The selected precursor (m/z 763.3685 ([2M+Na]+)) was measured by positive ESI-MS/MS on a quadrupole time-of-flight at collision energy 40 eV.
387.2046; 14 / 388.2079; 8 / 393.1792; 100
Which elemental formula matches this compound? C21H26N2O4
Which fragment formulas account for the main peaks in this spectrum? 393.1792 C21H26N2NaO4+
